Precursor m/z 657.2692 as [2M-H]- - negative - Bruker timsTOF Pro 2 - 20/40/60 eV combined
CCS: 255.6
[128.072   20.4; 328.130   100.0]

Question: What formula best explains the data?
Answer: C17H19N3O4
Question: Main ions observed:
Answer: 328.130 C17H18N3O4-, 128.072 C6H10NO2-
Question: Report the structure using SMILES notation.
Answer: c1(CCC(=O)N2CCC(C(=O)O)CC2)nc(-c2ccccc2)no1
